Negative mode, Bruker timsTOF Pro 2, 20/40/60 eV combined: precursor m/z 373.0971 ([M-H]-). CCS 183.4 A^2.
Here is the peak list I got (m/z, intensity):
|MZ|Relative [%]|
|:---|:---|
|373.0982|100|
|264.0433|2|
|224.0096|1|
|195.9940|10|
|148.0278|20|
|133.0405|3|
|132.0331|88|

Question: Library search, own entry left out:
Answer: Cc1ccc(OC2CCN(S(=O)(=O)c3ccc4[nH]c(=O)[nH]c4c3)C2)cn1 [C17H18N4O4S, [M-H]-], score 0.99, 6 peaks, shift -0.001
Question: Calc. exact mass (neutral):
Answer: 374.1049
Question: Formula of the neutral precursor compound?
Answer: C17H18N4O4S
Question: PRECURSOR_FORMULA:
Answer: C17H17N4O4S-
Question: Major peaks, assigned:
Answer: 195.9940 C7H4N2O3S-, 133.0405 C7H5N2O-, 132.0331 C7H4N2O-
Question: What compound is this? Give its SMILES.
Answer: O(c1cccnc1C)C1CCN(S(=O)(=O)c2ccc3[nH]c(=O)[nH]c3c2)C1
